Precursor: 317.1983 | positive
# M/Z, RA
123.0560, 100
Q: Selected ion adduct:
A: [M+H]+
Q: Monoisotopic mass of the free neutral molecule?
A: 316.1899
Q: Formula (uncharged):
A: C17H24N4O2
Q: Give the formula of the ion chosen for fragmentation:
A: C17H25N4O2+
Q: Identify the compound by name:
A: 1,4-dimethyl-N-[2-(5-methylfuran-2-yl)-2-(pyrrolidin-1-yl)ethyl]-1H-pyrazole-3-carboxamide
Q: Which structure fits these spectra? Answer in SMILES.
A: Cc1ccc(C(CNC(=O)c2nn(C)cc2C)N2CCCC2)o1
Q: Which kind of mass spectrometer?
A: Bruker timsTOF Pro 2
Q: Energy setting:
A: 60 eV
Q: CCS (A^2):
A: 178.5
